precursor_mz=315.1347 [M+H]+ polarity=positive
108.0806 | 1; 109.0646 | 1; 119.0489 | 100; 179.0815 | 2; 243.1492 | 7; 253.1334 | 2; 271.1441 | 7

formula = C17H18N2O4
precursor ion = C17H19N2O4+
fragments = 271.1441 C16H19N2O2+, 243.1492 C15H19N2O+, 119.0489 C8H7O+
smiles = Cc1ccc(C(=O)N2CCC(c3ocnc3C(=O)O)CC2)cc1
instrument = Orbitrap ID-X
collision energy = 30% (normalized)
